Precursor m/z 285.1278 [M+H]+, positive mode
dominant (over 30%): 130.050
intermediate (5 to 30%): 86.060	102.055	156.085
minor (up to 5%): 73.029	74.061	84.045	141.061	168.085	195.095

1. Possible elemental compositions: C13H17F5O (+2.0 ppm), C13H20N2O3S (+3.7 ppm), C10H24N2O3S2 (-8.1 ppm); 31 CHNOPSFCl formulas within 10 ppm
2. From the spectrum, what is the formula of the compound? C13H20N2O3S
3. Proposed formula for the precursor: C13H21N2O3S+
4. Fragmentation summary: 156.085 C8H14NS+; 130.050 C5H8NO3+; 102.055 C4H8NO2+; 86.060 C4H8NO+; 73.029 C3H5O2+
5. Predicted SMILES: CC(C)(C)c1csc(C2CN(CC(=O)O)CCO2)n1
6. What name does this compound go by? 2-[2-(4-tert-butyl-1,3-thiazol-2-yl)morpholin-4-yl]acetic acid
7. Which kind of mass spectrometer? Bruker timsTOF Pro 2
8. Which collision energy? 40 eV
9. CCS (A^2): 159.7
